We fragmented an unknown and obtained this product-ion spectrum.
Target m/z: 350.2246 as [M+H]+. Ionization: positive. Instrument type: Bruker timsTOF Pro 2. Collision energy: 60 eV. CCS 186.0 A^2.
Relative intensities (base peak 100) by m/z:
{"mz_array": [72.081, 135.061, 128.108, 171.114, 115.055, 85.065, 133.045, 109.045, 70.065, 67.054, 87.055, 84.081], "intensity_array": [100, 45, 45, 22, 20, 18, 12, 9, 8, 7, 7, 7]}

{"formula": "C19H28FN3O2", "smiles": "CN(C)CCN(CC1CCCO1)C(=O)NC1CCc2c(F)cccc21"}
